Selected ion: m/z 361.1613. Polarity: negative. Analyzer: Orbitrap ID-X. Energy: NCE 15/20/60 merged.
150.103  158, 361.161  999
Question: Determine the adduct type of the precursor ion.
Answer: [M+Cl]-
Question: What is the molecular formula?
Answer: C16H24F2N4O
Question: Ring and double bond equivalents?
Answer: 6
Question: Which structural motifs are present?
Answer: urea, piperidine, imidazole
Question: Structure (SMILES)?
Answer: O=C(NCC1CCCCC1(F)F)N1CCC(c2cnc[nH]2)CC1
